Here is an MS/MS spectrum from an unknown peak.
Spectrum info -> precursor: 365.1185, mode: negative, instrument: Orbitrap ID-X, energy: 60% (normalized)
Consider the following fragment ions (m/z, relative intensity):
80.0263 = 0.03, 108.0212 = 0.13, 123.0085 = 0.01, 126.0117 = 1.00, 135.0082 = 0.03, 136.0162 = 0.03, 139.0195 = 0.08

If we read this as [M-H]-, the neutral should be 365.1185 + 1.0073 = 366.1258 Da.
Taking C22H19FO4 from the 54 candidates at 5 ppm (-2.6 ppm error, RDBE 13).
Major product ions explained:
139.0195 C7H4FO2-, loss of C15H14O2
136.0162 C7H4O3-, loss of C15H14FO
135.0082 C7H3O3-, loss of C15H15FO
126.0117 C6H3FO2-, loss of C16H15O2
108.0212 C6H4O2-, loss of C16H14FO2
Product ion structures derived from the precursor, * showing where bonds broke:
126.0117 *Oc1ccc(O*)c(F)c1
Note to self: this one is Cc1ccccc1-c1cccc(COc2ccc(OCC(=O)O)c(F)c2)c1, C22H19FO4.
